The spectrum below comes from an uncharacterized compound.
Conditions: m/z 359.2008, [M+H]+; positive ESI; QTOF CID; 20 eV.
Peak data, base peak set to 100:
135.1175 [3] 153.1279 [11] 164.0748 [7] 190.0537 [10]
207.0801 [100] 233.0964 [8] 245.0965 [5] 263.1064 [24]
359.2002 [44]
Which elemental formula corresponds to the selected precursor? C17H31N2O4S+. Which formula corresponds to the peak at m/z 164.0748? C6H14NO2S+. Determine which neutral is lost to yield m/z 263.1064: C7H12. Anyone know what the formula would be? C17H30N2O4S. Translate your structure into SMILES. CS(=O)(=O)C1CCCN(C(=O)NC2CCOC3(CCCCC3)C2)C1.
